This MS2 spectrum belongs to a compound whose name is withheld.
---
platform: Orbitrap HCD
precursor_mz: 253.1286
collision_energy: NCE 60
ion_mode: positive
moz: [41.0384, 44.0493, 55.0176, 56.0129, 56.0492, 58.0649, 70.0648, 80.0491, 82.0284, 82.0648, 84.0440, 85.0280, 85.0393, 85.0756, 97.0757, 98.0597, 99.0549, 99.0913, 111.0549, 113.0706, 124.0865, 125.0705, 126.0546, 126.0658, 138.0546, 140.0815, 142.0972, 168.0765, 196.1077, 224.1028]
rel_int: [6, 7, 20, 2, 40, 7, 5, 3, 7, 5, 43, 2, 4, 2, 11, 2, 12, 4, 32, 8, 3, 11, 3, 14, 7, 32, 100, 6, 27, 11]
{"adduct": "[M+H]+", "formula": "C11H16N4O3", "smiles": "O=C1CC(C(=O)N2CCN3C(=O)NCC3C2)CN1"}
